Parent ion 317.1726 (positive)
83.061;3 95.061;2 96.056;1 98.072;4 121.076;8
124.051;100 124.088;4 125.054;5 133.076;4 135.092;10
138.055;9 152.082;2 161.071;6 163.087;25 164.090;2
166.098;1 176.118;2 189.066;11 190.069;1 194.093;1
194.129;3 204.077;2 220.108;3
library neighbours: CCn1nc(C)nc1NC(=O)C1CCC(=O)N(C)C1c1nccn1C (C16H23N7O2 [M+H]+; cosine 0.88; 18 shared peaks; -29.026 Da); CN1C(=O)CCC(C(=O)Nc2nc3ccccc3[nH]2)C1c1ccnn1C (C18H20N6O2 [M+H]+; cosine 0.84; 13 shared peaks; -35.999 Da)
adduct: [M+H]+
neutral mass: 316.1648
candidate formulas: C15H20N6O2 (+1.7 ppm), C20H25FS (-2.5 ppm), C20H22F2O (+4.6 ppm); 32 CHNOPSFCl formulas within 10 ppm
formula: C15H20N6O2
fragments: 189.066 C10H9N2O2+; 163.087 C9H11N2O+; 161.071 C9H9N2O+; 138.055 C7H8NO2+; 135.092 C8H11N2+; 133.076 C8H9N2+; 124.051 C5H6N3O+; 121.076 C7H9N2+
rdbe: 9
smiles: CN1C(=O)CCC(C(=O)Nc2nccn2C)C1c1nccn1C
instrument: Bruker timsTOF Pro 2
collision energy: 40 eV
ccs: 174.9
